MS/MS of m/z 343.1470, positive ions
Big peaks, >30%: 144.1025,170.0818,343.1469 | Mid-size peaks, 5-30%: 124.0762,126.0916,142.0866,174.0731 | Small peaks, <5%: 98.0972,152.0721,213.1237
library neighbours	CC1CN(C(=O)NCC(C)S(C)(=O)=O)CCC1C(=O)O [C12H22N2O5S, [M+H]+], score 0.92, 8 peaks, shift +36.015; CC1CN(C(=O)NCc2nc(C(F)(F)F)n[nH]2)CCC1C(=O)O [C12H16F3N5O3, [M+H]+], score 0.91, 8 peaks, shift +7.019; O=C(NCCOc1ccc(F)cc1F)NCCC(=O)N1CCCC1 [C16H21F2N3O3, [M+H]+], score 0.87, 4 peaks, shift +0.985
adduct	[M+H]+
formula	C16H20F2N2O4
fragments	213.1237 C10H17N2O3+; 174.0731 C8H10F2NO+; 144.1025 C7H14NO2+; 142.0866 C7H12NO2+; 126.0916 C7H12NO+; 124.0762 C7H10NO+; 98.0972 C6H12N+
rdbe	7
smiles	CC1CN(C(=O)NCCOc2ccc(F)cc2F)CCC1C(=O)O
instrument	Bruker timsTOF Pro 2
collision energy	20 eV
ccs	179.1
